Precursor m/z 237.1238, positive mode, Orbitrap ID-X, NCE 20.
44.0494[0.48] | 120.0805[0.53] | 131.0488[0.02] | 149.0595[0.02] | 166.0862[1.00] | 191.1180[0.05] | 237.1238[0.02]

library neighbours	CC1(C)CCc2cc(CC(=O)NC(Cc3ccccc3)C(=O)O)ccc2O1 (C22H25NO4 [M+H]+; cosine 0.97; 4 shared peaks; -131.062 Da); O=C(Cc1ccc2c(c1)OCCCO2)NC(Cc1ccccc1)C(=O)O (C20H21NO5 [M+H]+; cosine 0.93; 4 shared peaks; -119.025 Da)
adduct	[M+H]+
candidate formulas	C12H16N2O3 (+1.8 ppm), C10H18F2N2S (+2.7 ppm), C9H17FN2O4 (-3.0 ppm)
formula	C12H16N2O3
diagnostic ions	120.0805 = phenylalanine immonium
name	Ala-phe
smiles	CC(N)C(=O)NC(Cc1ccccc1)C(=O)O
